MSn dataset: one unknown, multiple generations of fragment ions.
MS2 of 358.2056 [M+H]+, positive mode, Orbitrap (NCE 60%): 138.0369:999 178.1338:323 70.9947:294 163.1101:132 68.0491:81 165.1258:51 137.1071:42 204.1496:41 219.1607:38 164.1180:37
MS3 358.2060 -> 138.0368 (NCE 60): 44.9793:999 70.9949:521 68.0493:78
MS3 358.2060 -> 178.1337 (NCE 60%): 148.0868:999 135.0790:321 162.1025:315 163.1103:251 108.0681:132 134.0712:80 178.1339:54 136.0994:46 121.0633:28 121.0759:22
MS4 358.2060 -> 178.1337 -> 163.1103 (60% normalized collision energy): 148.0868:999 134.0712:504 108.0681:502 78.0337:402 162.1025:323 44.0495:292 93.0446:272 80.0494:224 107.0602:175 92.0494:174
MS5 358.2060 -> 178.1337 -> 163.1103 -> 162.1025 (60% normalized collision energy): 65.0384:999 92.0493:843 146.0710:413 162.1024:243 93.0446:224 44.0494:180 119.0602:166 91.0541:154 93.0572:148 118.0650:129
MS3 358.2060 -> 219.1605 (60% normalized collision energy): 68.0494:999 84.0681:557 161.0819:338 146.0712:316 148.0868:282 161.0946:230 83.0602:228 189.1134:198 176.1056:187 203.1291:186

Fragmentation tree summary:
C19H28N5S+ -(C12H20N4)-> C7H8NS+
C19H28N5S+ -(C9H12N2S)-> C10H16N3+ -(CH3)-> C9H13N3+ -(H)-> C9H12N3+
C19H28N5S+ -(C7H9NS)-> C12H19N4+
- what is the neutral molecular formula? C19H27N5S
- Tentative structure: CC(C)(C)c1cc(N2CCN(Cc3csc(C4CC4)n3)CC2)ncn1
